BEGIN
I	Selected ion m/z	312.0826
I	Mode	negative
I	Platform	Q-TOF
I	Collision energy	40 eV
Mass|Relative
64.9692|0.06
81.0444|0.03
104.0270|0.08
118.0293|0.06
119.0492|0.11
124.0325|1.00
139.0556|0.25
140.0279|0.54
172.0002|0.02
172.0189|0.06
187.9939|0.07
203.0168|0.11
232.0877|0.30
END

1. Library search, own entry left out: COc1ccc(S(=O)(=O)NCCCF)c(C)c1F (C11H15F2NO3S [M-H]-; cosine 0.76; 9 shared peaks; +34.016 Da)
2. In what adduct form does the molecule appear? [M-H]-
3. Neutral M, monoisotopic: 313.0896
4. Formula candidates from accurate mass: C13H16FN3O3S (+0.8 ppm), C10H21Cl2N5S (+1.3 ppm), C13H14ClF2N5 (-2.2 ppm), C11H15F4N3OS (+8.6 ppm), C7H16ClF4N5O2 (-9.5 ppm); 54 CHNOPSFCl formulas within 10 ppm
5. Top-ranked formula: C13H16FN3O3S
6. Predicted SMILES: COc1ccc(S(=O)(=O)NCc2ccnn2C)c(C)c1F
